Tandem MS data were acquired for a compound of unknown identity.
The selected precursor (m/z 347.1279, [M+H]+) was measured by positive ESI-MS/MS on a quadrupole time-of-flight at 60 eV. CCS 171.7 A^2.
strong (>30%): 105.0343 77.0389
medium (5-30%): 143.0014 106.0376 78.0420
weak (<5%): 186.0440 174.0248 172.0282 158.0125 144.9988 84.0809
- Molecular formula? C17H19ClN4O2
- Exam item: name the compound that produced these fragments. 1-benzoyl-4-(5-chloro-2-methoxypyrimidin-4-yl)-1,4-diazepane
- Give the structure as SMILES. COc1ncc(Cl)c(N2CCCN(C(=O)c3ccccc3)CC2)n1
